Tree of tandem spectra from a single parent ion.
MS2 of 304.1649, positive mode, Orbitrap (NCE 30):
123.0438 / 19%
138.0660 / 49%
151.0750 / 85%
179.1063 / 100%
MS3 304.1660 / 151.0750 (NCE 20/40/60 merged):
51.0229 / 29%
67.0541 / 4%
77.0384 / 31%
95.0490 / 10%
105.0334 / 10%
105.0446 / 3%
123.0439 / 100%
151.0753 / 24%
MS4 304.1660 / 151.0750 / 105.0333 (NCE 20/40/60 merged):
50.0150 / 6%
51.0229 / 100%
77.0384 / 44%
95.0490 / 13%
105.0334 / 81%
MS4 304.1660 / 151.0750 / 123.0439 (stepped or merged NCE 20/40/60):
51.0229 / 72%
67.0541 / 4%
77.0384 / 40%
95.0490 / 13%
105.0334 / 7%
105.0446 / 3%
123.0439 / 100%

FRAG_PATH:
C16H22N3O3+, minus C7H11N3O gives C9H11O2+, minus C2H6O gives C7H5O+
C16H22N3O3+, minus C7H11N3O gives C9H11O2+, minus C2H4 gives C7H7O2+
1. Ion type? [M+H]+
2. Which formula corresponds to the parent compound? C16H21N3O3
3. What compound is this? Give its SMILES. CCOc1ccc(CNc2nc(=O)cc(C)[nH]2)cc1OCC
